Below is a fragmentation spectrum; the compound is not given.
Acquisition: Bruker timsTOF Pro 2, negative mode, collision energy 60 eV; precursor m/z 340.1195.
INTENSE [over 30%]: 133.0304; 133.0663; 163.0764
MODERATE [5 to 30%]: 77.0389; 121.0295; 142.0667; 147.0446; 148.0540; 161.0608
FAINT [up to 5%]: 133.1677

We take [M-H]-, so the intact neutral weighs 340.1195 + 1.0073 = 341.1268 Da.
61 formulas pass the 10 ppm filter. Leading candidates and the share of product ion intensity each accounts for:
C12H19N7O3S -0.7 ppm, 99%
C19H19NO5 +1.3 ppm, 99%
C16H20FNO6 -2.0 ppm, 99%
Result: C19H19NO5 (+1.3 ppm, RDBE 11). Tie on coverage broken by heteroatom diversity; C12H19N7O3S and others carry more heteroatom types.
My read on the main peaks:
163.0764 C10H11O2-, loss of C9H7NO3
161.0608 C10H9O2-, loss of C9H9NO3
148.0540 C9H8O2-, loss of C10H10NO3
133.0663 C9H9O-, loss of C10H9NO4
133.0304 C8H5O2-, loss of C11H13NO3
121.0295 C7H5O2-, loss of C12H13NO3
77.0389 C6H5-, loss of C13H13NO5
Final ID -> COc1ccc2c(c1)OCC(C(=O)NCc1cccc(C(=O)O)c1)C2 | C19H19NO5
